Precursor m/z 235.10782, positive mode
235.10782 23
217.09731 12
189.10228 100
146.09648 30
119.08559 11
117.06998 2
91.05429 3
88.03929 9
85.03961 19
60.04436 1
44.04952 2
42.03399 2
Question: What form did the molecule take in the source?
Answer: [M+H]+
Question: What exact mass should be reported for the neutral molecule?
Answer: 234.1004
Question: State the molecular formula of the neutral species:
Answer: C12H14N2O3
Question: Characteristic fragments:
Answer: 91.05429 = benzyl/tropylium
Question: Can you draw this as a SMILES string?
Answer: O=C(O)CN1CCC(c2ccccc2)NC1=O
Question: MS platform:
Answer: Orbitrap ID-X
Question: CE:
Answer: 20% (normalized)
